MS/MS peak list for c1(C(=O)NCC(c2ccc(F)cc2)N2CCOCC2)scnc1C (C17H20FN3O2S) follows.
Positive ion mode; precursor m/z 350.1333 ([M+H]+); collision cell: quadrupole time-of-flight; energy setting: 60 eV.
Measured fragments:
weak (<5%)	88.0758
medium (5-30%)	70.9952,127.9978
strong (>30%)	98.0064,126.0014
CCS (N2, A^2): 180.8
